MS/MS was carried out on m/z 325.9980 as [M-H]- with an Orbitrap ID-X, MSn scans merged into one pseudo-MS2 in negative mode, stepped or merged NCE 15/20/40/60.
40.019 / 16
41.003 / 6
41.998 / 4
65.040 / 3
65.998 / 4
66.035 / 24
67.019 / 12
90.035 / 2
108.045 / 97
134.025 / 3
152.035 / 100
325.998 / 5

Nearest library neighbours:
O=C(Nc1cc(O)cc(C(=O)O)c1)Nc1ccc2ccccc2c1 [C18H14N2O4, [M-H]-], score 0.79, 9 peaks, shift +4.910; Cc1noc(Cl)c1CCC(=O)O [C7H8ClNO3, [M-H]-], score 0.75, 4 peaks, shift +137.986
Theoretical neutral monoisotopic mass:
327.0065
Neutral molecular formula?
C14H11Cl2NO4
Determine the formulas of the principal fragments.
152.035 C7H6NO3-; 108.045 C6H6NO-
What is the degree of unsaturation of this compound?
9
2D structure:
O=C(O)c1ccc(NCc2cc(Cl)cc(Cl)c2O)cc1O
